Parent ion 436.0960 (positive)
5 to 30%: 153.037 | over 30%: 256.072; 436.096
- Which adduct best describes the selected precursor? [M+H]+
- Neutral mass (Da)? 435.0887
- Identify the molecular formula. C20H19F2N3O2S2
- Fragment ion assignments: 256.072 C11H12F2N3S+; 153.037 C8H9OS+
- What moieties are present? amide; methoxy; thioether; benzene ring; piperazine; thiazole; aryl fluoride
- Structure, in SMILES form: c12nc(N3CCN(C(=O)CSc4ccc(OC)cc4)CC3)sc1cc(F)cc2F
- Which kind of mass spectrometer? Orbitrap ID-X
- Collision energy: NCE 20
